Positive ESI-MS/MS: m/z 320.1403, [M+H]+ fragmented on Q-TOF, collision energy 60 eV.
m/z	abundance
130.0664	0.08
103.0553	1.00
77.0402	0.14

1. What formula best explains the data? C19H17N3O2
2. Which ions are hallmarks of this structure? 77.0402 = phenyl
3. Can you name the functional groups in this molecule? amide; aniline nitrogen; benzene ring
4. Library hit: (2S)-1-[(2-phenyl-1,3-oxazol-4-yl)methyl]-2,3-dihydro-1H-indole-2-carboxamide
5. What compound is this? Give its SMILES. NC(=O)C1Cc2ccccc2N1Cc1coc(-c2ccccc2)n1
